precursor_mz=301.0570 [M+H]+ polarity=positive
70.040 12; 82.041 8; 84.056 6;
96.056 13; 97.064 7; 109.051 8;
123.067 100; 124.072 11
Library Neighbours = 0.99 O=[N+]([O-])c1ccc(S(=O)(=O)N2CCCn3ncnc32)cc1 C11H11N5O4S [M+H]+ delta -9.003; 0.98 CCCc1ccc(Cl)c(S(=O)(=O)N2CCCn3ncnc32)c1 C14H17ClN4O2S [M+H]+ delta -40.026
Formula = C11H10F2N4O2S
Smiles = O=S(=O)(c1cccc(F)c1F)N1CCCn2ncnc21
Instrument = Bruker timsTOF Pro 2
Collision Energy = 60 eV
Ccs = 154.2
